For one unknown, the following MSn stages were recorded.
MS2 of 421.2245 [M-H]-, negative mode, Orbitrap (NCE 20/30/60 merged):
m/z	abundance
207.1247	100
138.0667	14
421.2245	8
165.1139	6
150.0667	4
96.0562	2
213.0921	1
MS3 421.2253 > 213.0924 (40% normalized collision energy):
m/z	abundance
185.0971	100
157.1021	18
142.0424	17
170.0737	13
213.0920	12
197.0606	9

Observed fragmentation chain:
C24H29N4O3- -(C10H16N4O)-> C14H13O2-
1. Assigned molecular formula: C24H30N4O3
2. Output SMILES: CC(=O)Nc1cn[nH]c1C1CCCN(C(=O)Cc2coc3cc(C)c(C(C)C)cc23)C1
